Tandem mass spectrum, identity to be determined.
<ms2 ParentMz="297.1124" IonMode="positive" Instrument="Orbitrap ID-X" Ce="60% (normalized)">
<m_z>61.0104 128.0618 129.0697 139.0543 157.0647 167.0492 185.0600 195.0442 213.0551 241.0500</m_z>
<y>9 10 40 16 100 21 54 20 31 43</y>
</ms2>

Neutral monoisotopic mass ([M+H-H2O]+): 297.1124 + 17.0033 = 314.1157 Da
Within 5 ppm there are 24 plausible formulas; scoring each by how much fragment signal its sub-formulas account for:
C9H20FN4O5P +0.5 ppm, 97%
C18H18O5 +0.8 ppm, 97%
C11H18N6O3S -1.3 ppm, 94%
C8H16F2N6O5 +2.1 ppm, 97%
C10H22N2O7S +2.9 ppm, 85%
Fragment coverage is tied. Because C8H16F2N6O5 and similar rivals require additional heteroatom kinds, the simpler C18H18O5 is chosen (+0.8 ppm; RDBE 10).
Fragment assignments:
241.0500 C14H9O4+, loss of C4H8
213.0551 C13H9O3+, loss of C5H8O
195.0442 C13H7O2+, loss of C5H10O2
Hence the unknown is O(CC)c1ccc(C(=O)c2ccccc2C(=O)O)cc1OCC, corresponding to C18H18O5.
